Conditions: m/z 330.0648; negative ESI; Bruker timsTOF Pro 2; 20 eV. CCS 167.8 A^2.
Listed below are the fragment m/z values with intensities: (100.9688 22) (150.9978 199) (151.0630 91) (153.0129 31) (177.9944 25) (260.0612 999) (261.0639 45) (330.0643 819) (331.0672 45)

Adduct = [M-H]-
Neutral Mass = 331.0715
Formula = C12H12F3N5OS
Smiles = O=C(NCCCc1nc[nH]n1)c1cccnc1SC(F)(F)F
